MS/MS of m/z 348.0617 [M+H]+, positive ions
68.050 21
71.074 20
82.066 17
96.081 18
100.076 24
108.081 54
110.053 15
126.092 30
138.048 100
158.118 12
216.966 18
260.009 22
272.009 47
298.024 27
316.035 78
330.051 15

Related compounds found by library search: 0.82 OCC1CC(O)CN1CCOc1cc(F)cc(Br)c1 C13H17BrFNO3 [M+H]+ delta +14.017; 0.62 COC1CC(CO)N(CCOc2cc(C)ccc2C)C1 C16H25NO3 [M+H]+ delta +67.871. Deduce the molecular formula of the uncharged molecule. C14H19BrFNO3. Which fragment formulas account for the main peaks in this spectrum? 316.035 C13H16BrFNO2+; 138.048 C8H7FO+; 108.081 C7H10N+. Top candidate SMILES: COC1CC(CO)N(CCOc2cc(F)cc(Br)c2)C1. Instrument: Bruker timsTOF Pro 2. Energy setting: 40 eV. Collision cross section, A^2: 171.6.
